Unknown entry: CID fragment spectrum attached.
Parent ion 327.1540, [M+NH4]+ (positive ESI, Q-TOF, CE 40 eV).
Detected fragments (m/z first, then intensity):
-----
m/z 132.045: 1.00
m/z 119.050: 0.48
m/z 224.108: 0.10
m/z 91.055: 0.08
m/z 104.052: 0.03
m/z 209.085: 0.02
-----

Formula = C15H19NO6
Smiles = COc1cccc(OC)c1CC(=O)N1CCOC(C(=O)O)C1
Name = 4-[2-(2,6-dimethoxyphenyl)acetyl]morpholine-2-carboxylic acid
